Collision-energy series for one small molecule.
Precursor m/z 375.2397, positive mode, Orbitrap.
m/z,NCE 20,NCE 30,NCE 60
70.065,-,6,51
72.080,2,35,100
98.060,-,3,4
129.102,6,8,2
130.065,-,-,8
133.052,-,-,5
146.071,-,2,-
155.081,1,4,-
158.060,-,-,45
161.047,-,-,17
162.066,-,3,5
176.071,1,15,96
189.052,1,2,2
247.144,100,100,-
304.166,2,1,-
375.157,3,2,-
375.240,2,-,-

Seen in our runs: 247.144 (C14H19N2O2+) tops the low-energy scan, 72.080 (C4H10N+) tops the high-energy scan.
1. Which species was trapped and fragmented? [M+H]+
2. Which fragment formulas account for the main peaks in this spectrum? 247.144 C14H19N2O2+; 176.071 C10H10NO2+; 158.060 C10H8NO+; 72.080 C4H10N+; 70.065 C4H8N+
3. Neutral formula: C20H30N4O3
4. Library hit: N1-[2-(3-methoxyphenyl)-2-(pyrrolidin-1-yl)ethyl]-N2-methylpyrrolidine-1,2-dicarboxamide
5. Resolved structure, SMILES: CNC(=O)C1CCCN1C(=O)NCC(c1cccc(OC)c1)N1CCCC1
